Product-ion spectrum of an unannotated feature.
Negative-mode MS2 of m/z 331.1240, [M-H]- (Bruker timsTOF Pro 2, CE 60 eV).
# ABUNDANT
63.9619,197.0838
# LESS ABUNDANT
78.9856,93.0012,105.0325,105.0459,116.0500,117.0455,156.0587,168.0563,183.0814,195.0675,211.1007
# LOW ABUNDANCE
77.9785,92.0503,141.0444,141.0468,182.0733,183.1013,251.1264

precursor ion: C16H19N4O2S-
fragments: 197.0838 C11H9N4-, 195.0675 C11H7N4-, 168.0563 C10H6N3-, 117.0455 C7H5N2-, 105.0459 C6H5N2-, 93.0012 C2H5O2S-, 78.9856 CH3O2S-, 63.9619 O2S-
formula: C16H20N4O2S
groups: aniline nitrogen, benzene ring, pyrrolidine, pyrimidine
smiles: CS(=O)(=O)CC1CCN(c2cc(Nc3ccccc3)ncn2)C1
